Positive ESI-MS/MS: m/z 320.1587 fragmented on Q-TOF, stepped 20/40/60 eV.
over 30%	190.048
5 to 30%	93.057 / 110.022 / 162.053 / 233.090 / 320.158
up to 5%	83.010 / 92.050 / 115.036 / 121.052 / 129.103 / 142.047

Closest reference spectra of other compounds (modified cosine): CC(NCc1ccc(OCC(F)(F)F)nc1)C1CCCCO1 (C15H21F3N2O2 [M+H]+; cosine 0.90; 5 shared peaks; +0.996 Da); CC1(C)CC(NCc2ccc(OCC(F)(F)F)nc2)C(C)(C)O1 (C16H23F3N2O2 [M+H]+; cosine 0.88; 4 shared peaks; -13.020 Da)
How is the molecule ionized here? [M+H]+
Possible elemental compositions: C14H20F3N3O2 (+2.1 ppm), C11H22ClN7O2 (-2.9 ppm), C8H23ClFN7O3 (-6.5 ppm), C14H26ClN3OS (+9.1 ppm); 32 CHNOPSFCl formulas within 10 ppm
Elemental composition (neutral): C14H20F3N3O2
Major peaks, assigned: 233.090 C10H12F3N2O+, 190.048 C8H7F3NO+, 162.053 C7H7F3N+, 93.057 C6H7N+
Which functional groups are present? amide; tertiary amine; pyridine; trifluoromethyl
What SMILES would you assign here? CC(C)NC(=O)CN(C)Cc1ccc(OCC(F)(F)F)nc1
